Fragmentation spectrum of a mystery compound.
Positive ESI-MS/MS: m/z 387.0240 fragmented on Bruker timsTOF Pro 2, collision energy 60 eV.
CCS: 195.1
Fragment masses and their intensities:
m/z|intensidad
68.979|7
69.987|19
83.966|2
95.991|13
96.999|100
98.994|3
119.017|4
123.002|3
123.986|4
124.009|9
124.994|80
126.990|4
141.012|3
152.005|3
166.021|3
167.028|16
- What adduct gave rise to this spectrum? [M+H]+
- What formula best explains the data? C15H15ClN2O4S2
- Connectivity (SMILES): O=C(NC1CCS(=O)(=O)C1)c1csc(COc2ccc(Cl)cc2)n1
